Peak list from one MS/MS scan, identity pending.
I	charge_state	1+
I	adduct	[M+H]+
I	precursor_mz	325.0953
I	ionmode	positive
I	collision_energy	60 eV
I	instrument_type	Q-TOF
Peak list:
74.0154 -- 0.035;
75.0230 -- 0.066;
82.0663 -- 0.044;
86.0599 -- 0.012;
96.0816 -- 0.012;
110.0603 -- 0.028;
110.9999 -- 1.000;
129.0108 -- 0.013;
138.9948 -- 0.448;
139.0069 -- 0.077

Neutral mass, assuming [M+H]+: 325.0953 - 1.0073 = 324.0880 Da.
Taking C15H17ClN2O4 from the 73 candidates at 10 ppm (+1.0 ppm error, RDBE 8).
Breaking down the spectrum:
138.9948 C7H4ClO+, loss of C8H14N2O3
110.9999 C6H4Cl+, loss of C9H14N2O4
82.0663 C5H8N+, loss of C10H10ClNO4
75.0230 C6H3+, loss of C9H15ClN2O4
74.0154 C6H2+, loss of C9H16ClN2O4
For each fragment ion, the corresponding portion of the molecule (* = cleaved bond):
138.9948 *C(=O)c1ccc(Cl)cc1
110.9999 *c1ccc(Cl)cc1
75.0230 *c1ccc(*)cc1
74.0154 *c1ccc(*)cc1
Hence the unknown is Clc1ccc(C(=O)N2CC(C(=O)NC)CCC2C(=O)O)cc1, corresponding to C15H17ClN2O4.
